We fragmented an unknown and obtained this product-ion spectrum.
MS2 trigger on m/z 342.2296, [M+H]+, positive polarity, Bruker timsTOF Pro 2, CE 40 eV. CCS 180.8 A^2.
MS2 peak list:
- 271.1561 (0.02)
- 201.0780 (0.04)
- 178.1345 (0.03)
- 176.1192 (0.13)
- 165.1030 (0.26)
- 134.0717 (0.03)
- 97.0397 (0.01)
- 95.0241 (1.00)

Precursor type [M+H]+; M(neutral) = 342.2296 - 1.0073 = 341.2223 Da.
A 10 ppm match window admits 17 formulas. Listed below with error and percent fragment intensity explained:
C16H28FN5O2 -1.1 ppm, 100%
C19H27N5O +2.2 ppm, 100%
C17H32N3O2P -2.6 ppm, 100%
Tied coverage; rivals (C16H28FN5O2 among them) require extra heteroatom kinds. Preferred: C19H27N5O, +2.2 ppm, RDBE 9.
Fragment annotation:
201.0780 C10H9N4O+, loss of C9H19N
176.1192 C10H14N3+, loss of C9H14N2O
165.1030 C9H13N2O+, loss of C10H15N3
134.0717 C7H8N3+, loss of C12H20N2O
95.0241 C4H3N2O+, loss of C15H25N3
In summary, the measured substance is CCC(CC)n1ccc(C(=O)N(C)c2cccnc2N2CCCC2)n1, of composition C19H27N5O.
